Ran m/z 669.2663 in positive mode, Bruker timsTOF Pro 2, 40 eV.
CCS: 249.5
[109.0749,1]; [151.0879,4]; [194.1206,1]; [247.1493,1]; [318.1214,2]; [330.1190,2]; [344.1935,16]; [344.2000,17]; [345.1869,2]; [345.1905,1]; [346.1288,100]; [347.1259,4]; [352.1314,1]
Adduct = [2M+Na]+
Formula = C17H17N5O2
Precursor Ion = C34H34N10NaO4+
Smiles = COC(C(=O)Nc1cccc(-c2nnnn2C)c1)c1ccccc1
